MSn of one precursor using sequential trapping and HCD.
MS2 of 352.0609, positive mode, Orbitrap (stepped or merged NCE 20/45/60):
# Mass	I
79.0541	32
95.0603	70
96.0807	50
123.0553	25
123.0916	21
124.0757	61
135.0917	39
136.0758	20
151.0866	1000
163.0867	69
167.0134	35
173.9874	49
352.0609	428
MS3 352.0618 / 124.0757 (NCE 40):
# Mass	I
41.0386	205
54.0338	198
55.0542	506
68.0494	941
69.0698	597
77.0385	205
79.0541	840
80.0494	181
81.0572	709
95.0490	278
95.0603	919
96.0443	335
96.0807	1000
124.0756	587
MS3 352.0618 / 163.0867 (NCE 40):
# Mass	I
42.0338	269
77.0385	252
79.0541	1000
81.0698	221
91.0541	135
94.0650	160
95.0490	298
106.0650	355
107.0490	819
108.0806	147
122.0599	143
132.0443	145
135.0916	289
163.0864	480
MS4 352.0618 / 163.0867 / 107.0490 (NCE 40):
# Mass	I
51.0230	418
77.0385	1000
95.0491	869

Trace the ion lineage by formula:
C16H16Cl2N3O2+, minus C7H5Cl2NO gives C9H11N2O+, minus C2H4N2 gives C7H7O+
Adduct: [M+H]+
Formula: C16H15Cl2N3O2
Smiles: c12ncn(CC(=O)Nc3ccc(Cl)c(Cl)c3)c(=O)c1CCCC2
